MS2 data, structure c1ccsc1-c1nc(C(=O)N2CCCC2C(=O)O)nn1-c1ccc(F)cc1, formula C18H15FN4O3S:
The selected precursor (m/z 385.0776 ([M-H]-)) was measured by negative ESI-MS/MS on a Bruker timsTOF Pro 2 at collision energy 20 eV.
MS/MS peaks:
m/z:
244.0348, 315.0746, 341.0798, 341.0900, 385.0766
rel_int:
100, 3, 3, 13, 87
CCS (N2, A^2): 197.7
